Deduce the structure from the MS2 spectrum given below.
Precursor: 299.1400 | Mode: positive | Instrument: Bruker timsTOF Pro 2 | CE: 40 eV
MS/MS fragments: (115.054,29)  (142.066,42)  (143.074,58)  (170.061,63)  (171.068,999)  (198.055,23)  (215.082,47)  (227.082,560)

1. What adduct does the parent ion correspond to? [M+H]+
2. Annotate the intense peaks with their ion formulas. 227.082 C13H11N2O2+; 215.082 C12H11N2O2+; 171.068 C11H9NO+; 170.061 C11H8NO+; 143.074 C10H9N+
3. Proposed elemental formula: C17H18N2O3
4. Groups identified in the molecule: amide, alcohol, benzene ring, pyridine
5. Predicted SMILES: CC1(CO)CCN1C(=O)c1ccnc(Oc2ccccc2)c1
